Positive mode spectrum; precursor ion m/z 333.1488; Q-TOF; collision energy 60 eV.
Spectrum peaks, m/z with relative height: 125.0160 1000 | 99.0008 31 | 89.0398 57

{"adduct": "[M+H]+", "candidate_formulas": "C17H23F3OS (-1.9 ppm), C17H21ClN4O (+3.4 ppm), C17H20F4O2 (+4.8 ppm), C10H15F3N10 (-5.4 ppm); 56 CHNOPSFCl formulas within 10 ppm", "formula": "C17H21ClN4O", "precursor_ion": "C17H22ClN4O+", "fragments": "125.0160 C7H6Cl+; 89.0398 C7H5+", "diagnostic_ions": "125.0160 = chlorobenzyl", "name": "1-[(2-chlorophenyl)methyl]-N-methyl-N-(piperidin-4-yl)-1H-pyrazole-4-carboxamide", "smiles": "c1c(C(=O)N(C)C2CCNCC2)cnn1Cc1ccccc1Cl"}
